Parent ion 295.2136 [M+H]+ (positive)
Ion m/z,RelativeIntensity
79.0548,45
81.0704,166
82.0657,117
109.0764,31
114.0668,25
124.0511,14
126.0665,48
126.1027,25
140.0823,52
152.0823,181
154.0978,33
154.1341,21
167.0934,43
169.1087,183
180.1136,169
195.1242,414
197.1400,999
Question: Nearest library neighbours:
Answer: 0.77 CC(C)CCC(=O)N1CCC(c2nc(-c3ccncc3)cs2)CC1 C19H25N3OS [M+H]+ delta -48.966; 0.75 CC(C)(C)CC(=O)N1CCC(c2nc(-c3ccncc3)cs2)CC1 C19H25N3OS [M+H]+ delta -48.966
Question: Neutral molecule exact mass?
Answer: 294.2056
Question: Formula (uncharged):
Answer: C15H26N4O2
Question: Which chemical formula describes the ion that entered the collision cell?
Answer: C15H27N4O2+
Question: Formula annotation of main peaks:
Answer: 197.1400 C9H17N4O+, 195.1242 C9H15N4O+, 169.1087 C7H13N4O+
Question: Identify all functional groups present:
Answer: amide, piperidine
Question: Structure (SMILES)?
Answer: CCn1c(C2CCN(C(=O)CCC(C)C)CC2)n[nH]c1=O
Question: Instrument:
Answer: Bruker timsTOF Pro 2
Question: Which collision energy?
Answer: 40 eV
Question: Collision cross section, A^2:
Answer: 178.8
